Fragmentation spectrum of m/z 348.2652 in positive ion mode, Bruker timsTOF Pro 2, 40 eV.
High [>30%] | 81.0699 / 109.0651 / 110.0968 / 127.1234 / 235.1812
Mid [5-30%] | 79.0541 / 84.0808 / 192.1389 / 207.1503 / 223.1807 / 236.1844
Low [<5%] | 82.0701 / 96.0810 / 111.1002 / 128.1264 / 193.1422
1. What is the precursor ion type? [M+H]+
2. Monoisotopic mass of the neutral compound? 347.2573
3. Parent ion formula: C20H34N3O2+
4. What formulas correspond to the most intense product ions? 235.1812 C14H23N2O+, 127.1234 C7H15N2+, 110.0968 C7H12N+, 109.0651 C7H9O+, 81.0699 C6H9+
5. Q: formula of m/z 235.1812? C14H23N2O+
6. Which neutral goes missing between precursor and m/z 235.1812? C6H11NO
7. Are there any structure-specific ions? 84.0808 = tetrahydropyridinium (piperidine type)
8. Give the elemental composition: C20H33N3O2
9. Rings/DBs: 6
10. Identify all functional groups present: amide, tertiary amine, piperidine
11. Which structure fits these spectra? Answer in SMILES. CN(CC1CC1)C(=O)CN1CCC(CNC(=O)C2CC23CCC3)CC1
